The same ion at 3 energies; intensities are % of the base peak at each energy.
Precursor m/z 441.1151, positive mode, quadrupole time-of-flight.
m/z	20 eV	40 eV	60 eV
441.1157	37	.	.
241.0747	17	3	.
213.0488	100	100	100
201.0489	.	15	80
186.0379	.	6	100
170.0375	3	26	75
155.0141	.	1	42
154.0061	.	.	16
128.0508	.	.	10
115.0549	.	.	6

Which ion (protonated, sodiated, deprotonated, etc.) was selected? [M+H]+. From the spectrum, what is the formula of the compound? C22H21ClN4O2S. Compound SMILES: COc1ccc(Cl)cc1NC(=O)CN(C)Cc1c(-c2ccccc2)nc2sccn12.
